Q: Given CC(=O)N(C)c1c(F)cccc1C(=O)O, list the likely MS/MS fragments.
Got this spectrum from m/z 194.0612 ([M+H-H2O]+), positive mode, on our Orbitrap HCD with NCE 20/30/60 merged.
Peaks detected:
43.018:22[C2H3O+] 56.049:4[C3H6N+] 77.038:4[C6H5+] 95.049:18[C6H7O+] 96.037:3[C6H5F+] 97.045:6[C6H6F+] 104.049:6[C7H6N+] 107.029:5[C7H4F+] 124.056:17[C7H7FN+] 134.040:5[C8H5FN+] 152.051:96[C8H7FNO+] 194.061:100[C10H9FNO2+]
